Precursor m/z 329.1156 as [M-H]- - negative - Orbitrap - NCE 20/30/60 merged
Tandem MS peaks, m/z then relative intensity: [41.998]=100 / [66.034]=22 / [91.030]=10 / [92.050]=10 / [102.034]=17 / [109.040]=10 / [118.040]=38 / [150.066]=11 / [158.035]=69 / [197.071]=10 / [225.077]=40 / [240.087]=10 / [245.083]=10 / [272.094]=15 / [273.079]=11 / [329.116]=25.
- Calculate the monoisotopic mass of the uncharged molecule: 330.1241
- Ion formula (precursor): C15H14FN6O2-
- Fragmentation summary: 225.077 C12H9N4O-, 158.035 C8H4N3O-, 118.040 C6H4N3-, 66.034 C4H4N-, 41.998 CNO-
- Write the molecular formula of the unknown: C15H15FN6O2
- Hydrogen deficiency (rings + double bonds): 11
- SMILES: Cc1noc(C2CC(F)CN2C(=O)Cn2nnc3ccccc32)n1
